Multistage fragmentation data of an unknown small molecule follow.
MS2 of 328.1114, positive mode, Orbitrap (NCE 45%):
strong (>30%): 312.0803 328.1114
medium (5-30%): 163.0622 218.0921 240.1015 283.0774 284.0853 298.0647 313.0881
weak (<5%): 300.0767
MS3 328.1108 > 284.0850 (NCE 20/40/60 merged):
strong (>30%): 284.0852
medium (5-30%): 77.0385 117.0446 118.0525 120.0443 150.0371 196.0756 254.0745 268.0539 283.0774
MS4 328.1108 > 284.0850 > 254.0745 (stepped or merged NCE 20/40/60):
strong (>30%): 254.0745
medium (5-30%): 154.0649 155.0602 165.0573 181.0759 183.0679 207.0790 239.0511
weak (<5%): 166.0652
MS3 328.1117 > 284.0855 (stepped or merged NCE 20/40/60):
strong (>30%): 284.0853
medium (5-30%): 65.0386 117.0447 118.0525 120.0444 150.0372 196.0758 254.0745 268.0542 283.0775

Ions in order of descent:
C17H18N3O2S+ -(C2H4O)-> C15H14N3OS+ -(CH2O)-> C14H12N3S+
How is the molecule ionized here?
[M+H]+
Which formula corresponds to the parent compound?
C17H17N3O2S
Give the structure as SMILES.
COc1ccc(-c2nnc(SC)n2-c2ccccc2)cc1OC
